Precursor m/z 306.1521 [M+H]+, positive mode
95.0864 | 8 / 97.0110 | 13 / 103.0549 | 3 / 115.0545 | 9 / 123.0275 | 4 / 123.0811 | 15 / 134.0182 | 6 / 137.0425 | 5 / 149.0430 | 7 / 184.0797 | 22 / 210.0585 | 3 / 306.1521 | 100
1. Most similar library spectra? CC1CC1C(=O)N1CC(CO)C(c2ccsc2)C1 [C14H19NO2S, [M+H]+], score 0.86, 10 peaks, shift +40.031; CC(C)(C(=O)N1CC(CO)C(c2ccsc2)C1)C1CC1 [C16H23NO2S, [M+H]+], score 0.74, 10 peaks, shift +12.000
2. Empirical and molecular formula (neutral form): C17H23NO2S
3. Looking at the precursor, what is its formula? C17H24NO2S+
4. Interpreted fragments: 184.0797 C9H14NOS+, 123.0811 C8H11O+, 97.0110 C5H5S+
5. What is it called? [(3S,4R)-1-{bicyclo[4.1.0]heptane-7-carbonyl}-4-(thiophen-3-yl)pyrrolidin-3-yl]methanol
6. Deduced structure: O=C(C1C2CCCCC21)N1CC(CO)C(c2ccsc2)C1
7. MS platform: Bruker timsTOF Pro 2
8. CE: stepped 20/40/60 eV
9. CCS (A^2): 268.7
